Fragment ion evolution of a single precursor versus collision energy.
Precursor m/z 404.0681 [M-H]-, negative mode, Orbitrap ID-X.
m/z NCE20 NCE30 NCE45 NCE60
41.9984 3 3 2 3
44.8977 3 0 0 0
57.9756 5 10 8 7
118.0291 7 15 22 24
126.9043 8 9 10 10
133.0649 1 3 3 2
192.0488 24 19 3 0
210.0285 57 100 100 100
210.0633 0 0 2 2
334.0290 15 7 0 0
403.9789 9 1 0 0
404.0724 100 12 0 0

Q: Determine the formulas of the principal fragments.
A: 192.0488 C10H10NOS-
Q: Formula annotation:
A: C19H14F3N3O2S
Q: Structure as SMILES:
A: CC1(C)C(=O)N(c2ccc(C#N)c(C(F)(F)F)c2)C(=S)N1c1ccc(O)cc1
